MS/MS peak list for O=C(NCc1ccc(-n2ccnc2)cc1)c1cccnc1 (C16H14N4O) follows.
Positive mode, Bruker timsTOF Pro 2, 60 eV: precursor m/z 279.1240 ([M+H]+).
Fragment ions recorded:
77.040 16 C6H5+
89.039 42 C7H5+
90.047 46 C7H6+
103.056 28
116.050 17 C8H6N+
130.066 100
157.077 72 C10H9N2+
158.085 66 C10H10N2+
CCS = 177.1
